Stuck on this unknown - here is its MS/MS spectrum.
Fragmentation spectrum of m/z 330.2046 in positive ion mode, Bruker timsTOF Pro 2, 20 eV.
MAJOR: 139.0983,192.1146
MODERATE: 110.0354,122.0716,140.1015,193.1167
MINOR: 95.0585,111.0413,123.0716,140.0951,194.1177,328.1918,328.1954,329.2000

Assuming [M+H]+, subtracting the adduct gives 330.2046 - 1.0073 = 329.1973 Da for the neutral.
Filtering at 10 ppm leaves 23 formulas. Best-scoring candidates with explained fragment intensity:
C13H24FN7O2 -0.7 ppm, 93%
C16H23N7O +2.8 ppm, 90%
C13H27N7OS -7.5 ppm, 92%
Tie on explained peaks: C16H23N7O vs C13H24FN7O2. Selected C16H23N7O at +2.8 ppm, RDBE 9.
Fragment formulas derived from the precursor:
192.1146 C10H14N3O+, loss of C6H10N4
139.0983 C6H11N4+, loss of C10H13N3O
122.0716 C6H8N3+, loss of C10H16N4O
110.0354 C4H4N3O+, loss of C12H20N4
What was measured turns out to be O=C(NCCNc1ncccn1)Nc1ccnn1C1CCCCC1, i.e. C16H23N7O.
